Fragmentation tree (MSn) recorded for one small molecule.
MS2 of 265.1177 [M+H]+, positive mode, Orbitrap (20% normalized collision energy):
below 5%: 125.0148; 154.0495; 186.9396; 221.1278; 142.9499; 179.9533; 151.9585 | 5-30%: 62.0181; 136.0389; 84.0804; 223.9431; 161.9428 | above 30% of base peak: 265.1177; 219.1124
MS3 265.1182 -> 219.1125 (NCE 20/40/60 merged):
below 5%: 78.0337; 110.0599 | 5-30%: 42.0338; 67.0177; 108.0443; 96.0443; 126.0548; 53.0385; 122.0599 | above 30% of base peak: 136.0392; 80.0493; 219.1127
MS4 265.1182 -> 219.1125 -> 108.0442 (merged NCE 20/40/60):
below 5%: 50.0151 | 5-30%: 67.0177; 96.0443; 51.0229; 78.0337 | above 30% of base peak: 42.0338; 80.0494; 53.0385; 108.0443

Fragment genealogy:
C13H17N2O4+ -(CH2O2)-> C12H15N2O2+ -(C6H9NO)-> C6H6NO+
Composition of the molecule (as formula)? C13H16N2O4. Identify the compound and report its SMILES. Cn1ccc(C(=O)N2CCCCC2C(=O)O)cc1=O.
